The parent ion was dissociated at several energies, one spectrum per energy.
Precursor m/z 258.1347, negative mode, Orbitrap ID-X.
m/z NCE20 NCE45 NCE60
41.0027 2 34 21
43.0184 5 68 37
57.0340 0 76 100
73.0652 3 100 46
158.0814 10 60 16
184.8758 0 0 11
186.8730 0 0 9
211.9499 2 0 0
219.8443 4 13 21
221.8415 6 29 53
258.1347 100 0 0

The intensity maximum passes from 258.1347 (C12H20NO5-) at low energy to 57.0340 (C3H5O-) at high energy.
Which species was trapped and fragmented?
[M-H]-
Predicted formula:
C12H21NO5
What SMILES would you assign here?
CC(C)(C)OC(=O)N1CC(C(=O)O)OC(C)(C)C1
